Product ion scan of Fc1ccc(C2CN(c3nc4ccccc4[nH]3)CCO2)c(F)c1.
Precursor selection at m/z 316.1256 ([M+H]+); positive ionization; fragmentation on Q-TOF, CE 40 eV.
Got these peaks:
92.050 | 6; 118.053 | 6; 119.061 | 42; 133.068 | 27; 160.088 | 100; 251.086 | 80; 272.100 | 16 <C15H12F2N3+>; 316.126 | 13 <C17H16F2N3O+>
